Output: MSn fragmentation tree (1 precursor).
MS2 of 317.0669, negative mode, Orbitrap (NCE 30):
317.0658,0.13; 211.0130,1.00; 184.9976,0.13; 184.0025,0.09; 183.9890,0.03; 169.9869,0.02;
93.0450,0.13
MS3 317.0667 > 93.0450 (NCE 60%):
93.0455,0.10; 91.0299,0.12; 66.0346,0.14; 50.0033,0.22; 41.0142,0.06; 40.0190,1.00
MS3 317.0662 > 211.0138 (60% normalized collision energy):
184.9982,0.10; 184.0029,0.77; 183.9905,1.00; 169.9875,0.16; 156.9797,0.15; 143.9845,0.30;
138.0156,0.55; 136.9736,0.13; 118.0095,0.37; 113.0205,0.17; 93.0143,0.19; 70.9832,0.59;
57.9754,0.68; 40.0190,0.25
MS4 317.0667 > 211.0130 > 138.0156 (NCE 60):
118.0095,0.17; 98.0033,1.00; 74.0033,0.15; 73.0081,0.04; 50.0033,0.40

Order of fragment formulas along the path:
C15H11F2N4S- -(C10H6F2N2S)-> C5H5N2-
C15H11F2N4S- -(C6H6N2)-> C9H5F2N2S-
adduct	[M-H]-
formula	C15H12F2N4S
smiles	Fc1cc(F)c2nc(NC3CN(c4ccccn4)C3)sc2c1
